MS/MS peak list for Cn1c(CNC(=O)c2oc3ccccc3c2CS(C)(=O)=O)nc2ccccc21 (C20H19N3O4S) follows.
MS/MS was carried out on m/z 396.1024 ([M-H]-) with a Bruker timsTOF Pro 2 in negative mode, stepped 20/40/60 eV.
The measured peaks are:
  Peak m/z   Relative        Ion
   78.9859         38    CH3O2S-
  130.0419         98
  145.0660        999
  184.0406         45  C11H6NO2-
  186.0679         45  C10H8N3O-
  316.1097         55 C19H14N3O2-
  396.1031        401 C20H18N3O4S-
CCS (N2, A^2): 195.9
